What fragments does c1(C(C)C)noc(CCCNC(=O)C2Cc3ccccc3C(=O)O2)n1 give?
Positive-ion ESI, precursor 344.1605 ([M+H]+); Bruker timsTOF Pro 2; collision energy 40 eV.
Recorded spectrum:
157.029 231 "C10H5O2+"
147.045 141 "C9H7O2+"
133.029 315 "C8H5O2+"
131.050 723 "C9H7O+"
119.050 1000 "C8H7O+"
111.056 137 "C5H7N2O+"
91.055 201 "C7H7+"
86.060 257 "C4H8NO+"
